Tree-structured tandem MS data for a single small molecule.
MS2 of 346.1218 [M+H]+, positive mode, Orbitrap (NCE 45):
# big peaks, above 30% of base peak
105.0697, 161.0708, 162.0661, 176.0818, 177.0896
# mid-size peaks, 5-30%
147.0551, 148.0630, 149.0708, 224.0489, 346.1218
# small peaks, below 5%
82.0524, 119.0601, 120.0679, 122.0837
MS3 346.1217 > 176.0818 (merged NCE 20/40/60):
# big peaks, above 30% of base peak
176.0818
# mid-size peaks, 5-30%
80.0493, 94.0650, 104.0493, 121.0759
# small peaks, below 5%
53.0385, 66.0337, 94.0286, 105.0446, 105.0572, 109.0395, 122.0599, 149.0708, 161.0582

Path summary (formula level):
C17H20N3O3S+ -(C8H10O2S)-> C9H10N3O+
FORMULA	C17H19N3O3S
SMILES	Cc1cccc(CS(=O)(=O)NCc2ccc(-c3ccnn3C)o2)c1
